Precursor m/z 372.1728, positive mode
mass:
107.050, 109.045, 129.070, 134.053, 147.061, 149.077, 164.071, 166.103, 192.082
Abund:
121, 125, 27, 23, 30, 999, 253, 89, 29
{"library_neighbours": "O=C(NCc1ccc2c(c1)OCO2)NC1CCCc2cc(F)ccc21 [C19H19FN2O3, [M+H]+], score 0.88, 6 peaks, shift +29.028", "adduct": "[M+H]+", "candidate_formulas": "C22H26ClNO2 (+0.9 ppm), C20H22FN3O3 (+2.7 ppm), C16H21N9S (+3.9 ppm), C20H25ClF3N (+7.4 ppm), C15H25N5O4S (+7.5 ppm); 70 CHNOPSFCl formulas within 10 ppm", "formula": "C20H22FN3O3", "fragments": "166.103 C10H13FN+; 164.071 C9H10NO2+; 149.077 C10H10F+; 109.045 C7H6F+", "diagnostic_ions": "109.045 = fluorobenzyl", "name": "N-{[3-(carbamoylmethoxy)phenyl]methyl}-2-(3-fluorophenyl)pyrrolidine-1-carboxamide", "smiles": "NC(=O)COc1cccc(CNC(=O)N2CCCC2c2cccc(F)c2)c1", "instrument": "Bruker timsTOF Pro 2", "collision_energy": "40 eV", "ccs": "176.4"}
